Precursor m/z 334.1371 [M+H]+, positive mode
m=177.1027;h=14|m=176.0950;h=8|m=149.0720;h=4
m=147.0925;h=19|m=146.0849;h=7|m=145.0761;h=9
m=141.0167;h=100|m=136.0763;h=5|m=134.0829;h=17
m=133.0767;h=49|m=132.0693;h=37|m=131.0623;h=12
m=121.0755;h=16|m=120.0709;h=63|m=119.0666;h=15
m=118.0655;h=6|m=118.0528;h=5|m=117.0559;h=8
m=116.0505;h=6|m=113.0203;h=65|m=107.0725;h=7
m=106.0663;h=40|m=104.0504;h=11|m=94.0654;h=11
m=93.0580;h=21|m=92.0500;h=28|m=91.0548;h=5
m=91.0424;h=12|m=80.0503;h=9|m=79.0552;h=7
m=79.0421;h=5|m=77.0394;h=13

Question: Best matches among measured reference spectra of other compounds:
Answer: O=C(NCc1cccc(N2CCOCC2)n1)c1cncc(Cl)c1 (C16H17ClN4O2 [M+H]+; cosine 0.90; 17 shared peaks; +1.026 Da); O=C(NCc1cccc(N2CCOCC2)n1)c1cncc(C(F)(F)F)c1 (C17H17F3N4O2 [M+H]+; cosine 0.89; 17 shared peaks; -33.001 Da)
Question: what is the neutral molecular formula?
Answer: C17H17F2N3O2
Question: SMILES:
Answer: O=C(NCc1cccc(N2CCOCC2)n1)c1cc(F)ccc1F
Question: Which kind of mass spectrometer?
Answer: Bruker timsTOF Pro 2
Question: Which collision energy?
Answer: 60 eV
